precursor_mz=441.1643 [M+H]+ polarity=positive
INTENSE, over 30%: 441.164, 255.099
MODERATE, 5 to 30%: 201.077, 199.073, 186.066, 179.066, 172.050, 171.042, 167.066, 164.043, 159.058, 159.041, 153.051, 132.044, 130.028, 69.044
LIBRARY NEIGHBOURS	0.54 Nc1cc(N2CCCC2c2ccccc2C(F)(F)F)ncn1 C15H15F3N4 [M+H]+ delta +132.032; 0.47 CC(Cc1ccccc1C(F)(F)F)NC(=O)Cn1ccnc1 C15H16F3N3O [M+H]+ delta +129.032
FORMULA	C22H19F3N6O
GROUPS	benzene ring; pyrrolidine; trifluoromethyl
SMILES	Cn1c(-c2n[nH]c(=O)c3ccccc23)nnc1N1CCC(c2ccc(C(F)(F)F)cc2)C1
INSTRUMENT	Orbitrap ID-X
COLLISION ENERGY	NCE 20/60 merged
